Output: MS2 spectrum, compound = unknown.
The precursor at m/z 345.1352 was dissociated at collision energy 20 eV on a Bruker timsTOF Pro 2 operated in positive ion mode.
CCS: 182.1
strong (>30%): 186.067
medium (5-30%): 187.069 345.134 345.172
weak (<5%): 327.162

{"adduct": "[M+H-NH3]+", "precursor_ion": "C20H17N4O2+", "fragments": "186.067 C10H8N3O+", "formula": "C20H19N5O2", "groups": "amide, benzene ring, pyridine, pyrazole", "name": "(3S)-2-[5-methyl-1-(pyridin-2-yl)-1H-pyrazole-4-carbonyl]-1,2,3,4-tetrahydroisoquinoline-3-carboxamide", "smiles": "N1(C(=O)c2cnn(-c3ccccn3)c2C)Cc2ccccc2CC1C(N)=O"}
